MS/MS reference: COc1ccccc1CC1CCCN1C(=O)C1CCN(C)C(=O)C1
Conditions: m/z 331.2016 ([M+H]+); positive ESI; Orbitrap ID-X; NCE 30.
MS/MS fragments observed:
<peaks>
112.0753; 72 "C6H10NO+"
121.0643; 284 "C8H9O+"
140.0701; 999 "C7H10NO2+"
157.0967; 57 "C7H13N2O2+"
169.0963; 36 "C8H13N2O2+"
175.1111; 49 "C12H15O+"
192.1377; 280 "C12H18NO+"
331.2014; 203 "C19H27N2O3+"
</peaks>
